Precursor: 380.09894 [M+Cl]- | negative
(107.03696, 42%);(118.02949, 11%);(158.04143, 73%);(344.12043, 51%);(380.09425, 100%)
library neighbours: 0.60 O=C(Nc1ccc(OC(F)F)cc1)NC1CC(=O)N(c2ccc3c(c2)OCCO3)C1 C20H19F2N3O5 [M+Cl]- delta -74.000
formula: C18H17F2N3O2
fragments: 344.12043 C18H16F2N3O2-; 118.02949 C7H4NO-
smiles: c1(OC(F)F)ccc(NC(=O)Nc2cn(CC)c3ccccc23)cc1
instrument: Orbitrap ID-X
collision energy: stepped or merged NCE 15/20/60
